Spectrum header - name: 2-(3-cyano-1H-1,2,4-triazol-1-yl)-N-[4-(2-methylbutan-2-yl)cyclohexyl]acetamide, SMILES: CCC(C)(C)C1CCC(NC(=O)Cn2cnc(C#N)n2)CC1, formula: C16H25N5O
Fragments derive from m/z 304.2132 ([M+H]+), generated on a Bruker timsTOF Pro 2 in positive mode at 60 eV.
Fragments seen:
[67.055,23] C5H7+ | [69.071,15] C5H9+ |
[71.086,15] C5H11+ | [77.039,33] C6H5+ |
[79.055,50] C6H7+ | [81.070,75] C6H9+ |
[83.086,65] C6H11+ | [91.055,30] |
[93.071,30] | [95.036,18] C3H3N4+ |
[95.086,94] C7H11+ | [96.019,8] |
[96.083,5] C6H10N+ | [97.102,100] C7H13+ |
[105.071,9] | [107.036,5] C4H3N4+ |
[107.086,7] | [109.102,20] C8H13+ |
[121.051,5] C5H5N4+
CCS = 192.5
